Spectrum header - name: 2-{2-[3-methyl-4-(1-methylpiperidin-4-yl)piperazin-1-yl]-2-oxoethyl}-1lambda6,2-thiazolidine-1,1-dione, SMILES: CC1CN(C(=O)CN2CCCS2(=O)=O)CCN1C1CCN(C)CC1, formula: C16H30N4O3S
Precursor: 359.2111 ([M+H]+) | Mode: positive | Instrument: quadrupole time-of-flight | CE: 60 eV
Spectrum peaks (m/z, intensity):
# strong (above 30% of base peak)
70.066 [C4H8N+], 98.097 [C6H12N+]
# medium (5-30%)
83.073 [C5H9N+], 96.082 [C6H10N+], 134.027 [C4H8NO2S+]
# weak (below 5%)
82.066 [C5H8N+]
